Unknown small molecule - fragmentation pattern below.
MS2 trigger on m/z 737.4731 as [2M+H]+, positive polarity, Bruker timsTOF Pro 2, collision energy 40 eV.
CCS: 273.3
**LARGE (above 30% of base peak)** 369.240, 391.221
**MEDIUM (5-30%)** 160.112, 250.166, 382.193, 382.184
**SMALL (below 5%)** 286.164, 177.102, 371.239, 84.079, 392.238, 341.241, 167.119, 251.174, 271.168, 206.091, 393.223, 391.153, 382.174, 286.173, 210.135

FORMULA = C20H28N6O
SMILES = Cc1c(C(=O)N2Cc3ccccc3N(C)CC2C)nnn1C1CCNCC1
